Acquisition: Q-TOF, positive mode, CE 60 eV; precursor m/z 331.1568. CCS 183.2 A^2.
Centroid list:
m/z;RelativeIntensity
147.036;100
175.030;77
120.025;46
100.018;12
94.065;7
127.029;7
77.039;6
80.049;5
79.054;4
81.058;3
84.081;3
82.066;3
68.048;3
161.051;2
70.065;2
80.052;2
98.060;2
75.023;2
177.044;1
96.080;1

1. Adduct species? [M+H]+
2. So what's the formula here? C17H19FN4O2
3. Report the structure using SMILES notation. C1(CNC(=O)c2cc3nccnc3cc2F)CN(C2CC2)CCO1
4. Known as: N-[(4-cyclopropylmorpholin-2-yl)methyl]-7-fluoroquinoxaline-6-carboxamide
